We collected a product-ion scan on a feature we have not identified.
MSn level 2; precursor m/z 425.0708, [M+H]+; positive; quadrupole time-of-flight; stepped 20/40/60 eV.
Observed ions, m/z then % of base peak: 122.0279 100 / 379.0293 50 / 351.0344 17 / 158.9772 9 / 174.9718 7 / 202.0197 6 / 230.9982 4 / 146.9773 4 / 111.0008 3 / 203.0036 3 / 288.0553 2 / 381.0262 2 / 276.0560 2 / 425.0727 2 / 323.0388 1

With [M+H]+ as the ion type, we get M = 425.0708 - 1.0073 = 424.0635.
Taking C16H22Cl2N2O5S from the 302 candidates at 10 ppm (+2.1 ppm error, RDBE 6).
Product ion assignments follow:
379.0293 C14H17Cl2N2O4S+, loss of ethanol (C2H6O)
351.0344 C13H17Cl2N2O3S+, loss of C3H6O2 (methyl acetate or propionic acid)
202.0197 C9H10Cl2N+, loss of C7H13NO5S
174.9718 C7H5Cl2O+, loss of C9H18N2O4S
122.0279 C3H8NO2S+, loss of C13H15Cl2NO3
Parts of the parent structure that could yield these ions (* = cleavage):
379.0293 *C(=O)C(c1cc(Cl)cc(Cl)c1)N(CC)C(=O)CN(C)S(C)(=O)=O
351.0344 *C(c1cc(Cl)cc(Cl)c1)N(CC)C(=O)CN(C)S(C)(=O)=O
202.0197 *C(c1cc(Cl)cc(Cl)c1)N(*)CC
122.0279 *CN(C)S(C)(=O)=O
ID: CCOC(=O)C(c1cc(Cl)cc(Cl)c1)N(CC)C(=O)CN(C)S(C)(=O)=O  FORMULA: C16H22Cl2N2O5S
